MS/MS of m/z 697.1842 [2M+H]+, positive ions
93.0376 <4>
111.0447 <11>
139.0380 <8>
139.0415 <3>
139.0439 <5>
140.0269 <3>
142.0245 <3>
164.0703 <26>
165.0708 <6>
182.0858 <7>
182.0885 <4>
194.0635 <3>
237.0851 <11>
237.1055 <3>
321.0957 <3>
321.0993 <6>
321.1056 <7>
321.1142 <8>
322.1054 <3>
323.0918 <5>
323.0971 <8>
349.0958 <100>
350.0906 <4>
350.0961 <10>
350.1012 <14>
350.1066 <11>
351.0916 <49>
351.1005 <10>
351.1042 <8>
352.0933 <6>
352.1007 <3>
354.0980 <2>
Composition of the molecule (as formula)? C17H17ClN2O4. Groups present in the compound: carboxylic acid, amide, lactam, benzene ring, piperazine, aryl chloride. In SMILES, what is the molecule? O=C1NCCN(C(=O)C23CC(C(=O)O)(C2)C3)C1c1ccccc1Cl. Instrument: Bruker timsTOF Pro 2. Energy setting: stepped 20/40/60 eV. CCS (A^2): 257.6.
